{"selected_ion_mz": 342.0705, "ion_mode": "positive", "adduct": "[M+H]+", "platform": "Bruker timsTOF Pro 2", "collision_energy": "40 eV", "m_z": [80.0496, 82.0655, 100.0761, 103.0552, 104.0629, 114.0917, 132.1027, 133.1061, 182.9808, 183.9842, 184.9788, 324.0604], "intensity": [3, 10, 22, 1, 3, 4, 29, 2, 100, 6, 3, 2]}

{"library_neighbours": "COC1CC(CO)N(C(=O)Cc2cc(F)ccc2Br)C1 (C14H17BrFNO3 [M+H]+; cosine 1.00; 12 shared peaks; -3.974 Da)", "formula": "C15H20BrNO3", "fragments": "182.9808 C8H8Br+, 132.1027 C6H14NO2+, 114.0917 C6H12NO+, 104.0629 C8H8+, 100.0761 C5H10NO+, 82.0655 C5H8N+", "smiles": "COC1CC(CO)N(C(=O)Cc2ccc(Br)cc2C)C1", "name": "2-(4-bromo-2-methylphenyl)-1-[(2S,4R)-2-(hydroxymethyl)-4-methoxypyrrolidin-1-yl]ethan-1-one"}
